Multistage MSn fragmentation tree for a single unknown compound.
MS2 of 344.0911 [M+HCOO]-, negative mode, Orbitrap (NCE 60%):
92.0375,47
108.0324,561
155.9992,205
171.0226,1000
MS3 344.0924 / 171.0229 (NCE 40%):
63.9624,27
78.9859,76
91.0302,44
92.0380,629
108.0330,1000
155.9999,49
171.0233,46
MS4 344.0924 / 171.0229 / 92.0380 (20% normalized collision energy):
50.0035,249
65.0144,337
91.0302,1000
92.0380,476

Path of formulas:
C13H18N3O6S-, minus C7H11NO4 gives C6H7N2O2S-, minus CH3O2S gives C5H4N2-
Formula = C12H17N3O4S
Smiles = CS(=O)(=O)c1ccc(NC(=O)NC2CCOCC2)cn1
